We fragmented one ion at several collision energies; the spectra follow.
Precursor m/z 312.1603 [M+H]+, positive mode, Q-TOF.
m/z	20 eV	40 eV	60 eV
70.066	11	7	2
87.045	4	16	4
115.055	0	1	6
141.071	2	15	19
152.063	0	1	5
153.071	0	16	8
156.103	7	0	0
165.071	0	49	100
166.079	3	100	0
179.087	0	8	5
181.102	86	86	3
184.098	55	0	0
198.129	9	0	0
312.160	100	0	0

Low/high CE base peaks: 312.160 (C19H22NO3+) / 165.071 (C13H9+).
formula	C19H21NO3
smiles	c1cccc2cccc(C3CCCN3C(=O)C3COCCO3)c12
name	1-(1,4-dioxane-2-carbonyl)-2-(naphthalen-1-yl)pyrrolidine
